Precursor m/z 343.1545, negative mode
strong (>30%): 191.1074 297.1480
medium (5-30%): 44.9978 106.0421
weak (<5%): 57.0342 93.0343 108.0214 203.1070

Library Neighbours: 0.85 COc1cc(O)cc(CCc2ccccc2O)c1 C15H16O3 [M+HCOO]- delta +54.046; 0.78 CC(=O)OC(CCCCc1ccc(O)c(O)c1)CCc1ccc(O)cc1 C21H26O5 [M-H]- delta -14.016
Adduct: [M+HCOO]-
Formula: C19H22O3
Precursor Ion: C20H23O5-
Fragments: 297.1480 C19H21O3-, 191.1074 C12H15O2-, 106.0421 C7H6O-
Class: Diarylheptanoids / Linear diarylheptanoids
Groups: ketone, phenol, benzene ring
Smiles: c1cc(O)ccc1CCC(=O)CCCCc1ccc(O)cc1
Name: Acerogenin G
Reported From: Parthenocissus tricuspidata, Curcuma kwangsiensis, Acer maximowiczianum
Instrument: Orbitrap ID-X
Collision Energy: stepped or merged NCE 15/20/60
